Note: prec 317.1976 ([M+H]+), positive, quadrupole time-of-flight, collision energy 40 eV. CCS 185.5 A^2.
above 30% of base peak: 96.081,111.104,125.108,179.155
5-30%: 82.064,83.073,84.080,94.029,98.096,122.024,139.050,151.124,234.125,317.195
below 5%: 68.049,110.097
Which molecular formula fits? C17H24N4O2. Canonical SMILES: C1(Oc2ccnc(C(N)=O)c2)CCN(CCC(C)(C)C#N)CC1. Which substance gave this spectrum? 4-{[1-(3-cyano-3,3-dimethylpropyl)piperidin-4-yl]oxy}pyridine-2-carboxamide.
